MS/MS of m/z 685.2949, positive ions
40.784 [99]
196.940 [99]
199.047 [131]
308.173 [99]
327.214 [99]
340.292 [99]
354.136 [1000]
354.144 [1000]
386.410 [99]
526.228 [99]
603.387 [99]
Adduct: [2M+Na]+
Formula: C17H21N3O4
Rdbe: 9
Instrument: Bruker timsTOF Pro 2
Collision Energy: 60 eV
Ccs: 258.0
